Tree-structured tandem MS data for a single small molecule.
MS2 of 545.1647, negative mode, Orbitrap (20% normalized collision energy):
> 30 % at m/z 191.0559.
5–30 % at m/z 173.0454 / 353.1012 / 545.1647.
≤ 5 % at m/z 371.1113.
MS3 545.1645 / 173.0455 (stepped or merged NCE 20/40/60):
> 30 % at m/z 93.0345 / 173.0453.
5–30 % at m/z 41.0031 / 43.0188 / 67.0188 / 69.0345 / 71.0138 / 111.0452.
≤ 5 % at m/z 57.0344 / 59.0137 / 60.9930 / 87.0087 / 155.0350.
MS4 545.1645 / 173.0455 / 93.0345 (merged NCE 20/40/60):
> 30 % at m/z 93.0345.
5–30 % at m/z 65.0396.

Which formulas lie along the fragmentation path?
C27H29O12-, minus C20H20O7 gives C7H9O5-, minus CH4O4 gives C6H5O-
Determine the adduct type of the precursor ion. [M-H]-. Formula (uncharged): C27H30O12. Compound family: Phenylpropanoids and polyketides > 2-arylbenzofuran flavonoids. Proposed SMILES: COc1cc(C2Oc3c(OC)cc(C=CC(=O)OC4CC(O)(C(=O)O)CC(O)C4O)cc3C2CO)ccc1O.
